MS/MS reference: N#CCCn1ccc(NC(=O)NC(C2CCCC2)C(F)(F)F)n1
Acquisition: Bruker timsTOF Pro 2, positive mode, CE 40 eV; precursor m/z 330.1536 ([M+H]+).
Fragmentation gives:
84.056; 0.38 / 91.055; 0.08 / 109.047; 0.17 / 110.036; 1.00 / 111.061; 0.51 / 131.068; 0.71 / 163.062; 0.08 / 168.100; 0.49
